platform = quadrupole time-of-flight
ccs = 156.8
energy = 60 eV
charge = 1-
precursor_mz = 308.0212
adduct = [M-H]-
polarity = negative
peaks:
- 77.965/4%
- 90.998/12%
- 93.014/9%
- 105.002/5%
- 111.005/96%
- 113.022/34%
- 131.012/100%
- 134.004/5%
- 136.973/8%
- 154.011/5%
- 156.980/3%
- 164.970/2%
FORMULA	C11H10F3NO4S
SMILES	O=C(O)C1CCN(S(=O)(=O)c2ccc(F)c(F)c2F)C1
NAME	1-(2,3,4-trifluorobenzenesulfonyl)pyrrolidine-3-carboxylic acid
